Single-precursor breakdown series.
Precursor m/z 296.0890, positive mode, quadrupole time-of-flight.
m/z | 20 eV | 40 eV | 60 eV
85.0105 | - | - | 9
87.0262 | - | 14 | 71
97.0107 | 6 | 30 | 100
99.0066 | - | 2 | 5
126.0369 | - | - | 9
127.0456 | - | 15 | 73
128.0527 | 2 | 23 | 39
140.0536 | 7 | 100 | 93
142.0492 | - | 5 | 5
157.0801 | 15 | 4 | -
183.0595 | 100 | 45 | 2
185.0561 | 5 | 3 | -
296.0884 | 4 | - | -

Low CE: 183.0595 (C8H11N2OS+) most intense. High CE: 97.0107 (C5H5S+) most intense.
1. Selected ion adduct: [M+H]+
2. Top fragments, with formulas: 183.0595 C8H11N2OS+; 157.0801 C7H13N2S+; 140.0536 C7H10NS+; 128.0527 C6H10NS+; 127.0456 C6H9NS+; 97.0107 C5H5S+
3. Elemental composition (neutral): C13H17N3OS2
4. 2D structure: Cc1nc(CCNC(=O)NCc2cccs2)sc1C
5. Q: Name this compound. 3-[2-(4,5-dimethyl-1,3-thiazol-2-yl)ethyl]-1-[(thiophen-2-yl)methyl]urea
